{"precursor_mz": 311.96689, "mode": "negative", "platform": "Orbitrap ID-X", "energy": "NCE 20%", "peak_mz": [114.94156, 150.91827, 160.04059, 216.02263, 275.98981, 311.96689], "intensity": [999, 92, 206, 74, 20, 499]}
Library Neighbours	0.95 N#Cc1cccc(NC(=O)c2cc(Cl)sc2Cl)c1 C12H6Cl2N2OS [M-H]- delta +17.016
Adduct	[M-H]-
Formula	C13H9Cl2NO2S
Fragments	160.04059 C9H6NO2-; 150.91827 C4HCl2S-; 114.94156 C4ClS-
Name	N-(4-acetylphenyl)-2,5-dichlorothiophene-3-carboxamide
Smiles	c1cc(NC(=O)c2cc(Cl)sc2Cl)ccc1C(C)=O
